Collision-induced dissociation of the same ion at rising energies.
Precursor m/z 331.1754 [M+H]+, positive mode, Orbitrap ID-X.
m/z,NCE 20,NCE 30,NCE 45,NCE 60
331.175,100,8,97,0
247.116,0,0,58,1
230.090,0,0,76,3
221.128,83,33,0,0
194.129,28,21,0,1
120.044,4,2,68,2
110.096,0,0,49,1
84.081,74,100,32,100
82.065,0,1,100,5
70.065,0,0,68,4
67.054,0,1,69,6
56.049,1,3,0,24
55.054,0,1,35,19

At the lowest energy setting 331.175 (C17H23N4O3+) is the base peak; at the highest, 84.081 (C5H10N+) is.
FRAGMENTS: 221.128 C12H17N2O2+, 194.129 C10H16N3O+, 120.044 C7H6NO+, 110.096 C7H12N+, 84.081 C5H10N+, 82.065 C5H8N+, 70.065 C4H8N+, 67.054 C5H7+
FORMULA: C17H22N4O3
SMILES: Cc1ccc(OCC2CCN(C(=O)Cc3c(C)noc3C)C2)nn1
